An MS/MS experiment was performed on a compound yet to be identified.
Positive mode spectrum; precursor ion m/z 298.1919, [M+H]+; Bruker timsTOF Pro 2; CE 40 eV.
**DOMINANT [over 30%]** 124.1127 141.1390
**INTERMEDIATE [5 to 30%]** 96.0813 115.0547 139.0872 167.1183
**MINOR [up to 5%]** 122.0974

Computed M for [M+H]+: 298.1919 - 1.0073 = 297.1846
At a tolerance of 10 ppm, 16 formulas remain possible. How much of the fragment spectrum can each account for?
C18H23N3O +1.7 ppm, 100%
C15H24FN3O2 -2.1 ppm, 96%
C15H27N3OS -9.6 ppm, 96%
Going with C18H23N3O here - most fragments fit it, +1.7 ppm off, RDBE 9.
Product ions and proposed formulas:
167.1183 C9H15N2O+, loss of C9H9N
141.1390 C8H17N2+, loss of C10H7NO
139.0872 C7H11N2O+, loss of C11H13N
124.1127 C8H14N+, loss of C10H10N2O
122.0974 C8H12N+, loss of C10H12N2O
115.0547 C9H7+, loss of C9H17N3O
96.0813 C6H10N+, loss of C12H14N2O
Each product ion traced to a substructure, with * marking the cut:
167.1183 *C(=O)NC1CCN2CCCCC12
141.1390 *NC1CCN2CCCCC12
124.1127 *C1CCN2CCCCC12
122.0974 *C1CCN2CCCCC12
Verdict: O=C(NCC#Cc1ccccc1)NC1CCN2CCCCC12 (formula C18H23N3O).
